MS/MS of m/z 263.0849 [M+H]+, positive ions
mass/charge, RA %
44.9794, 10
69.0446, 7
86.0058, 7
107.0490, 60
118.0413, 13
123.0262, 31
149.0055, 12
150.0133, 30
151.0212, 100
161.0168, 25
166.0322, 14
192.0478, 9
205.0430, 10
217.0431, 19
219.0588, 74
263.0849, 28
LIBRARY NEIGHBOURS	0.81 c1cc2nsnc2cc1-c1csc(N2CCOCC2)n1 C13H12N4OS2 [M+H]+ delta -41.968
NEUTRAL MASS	262.0776
FORMULA	C13H14N2O2S
SMILES	Oc1ccc(-c2csc(N3CCOCC3)n2)cc1
INSTRUMENT	Orbitrap ID-X
COLLISION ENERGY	NCE 60%
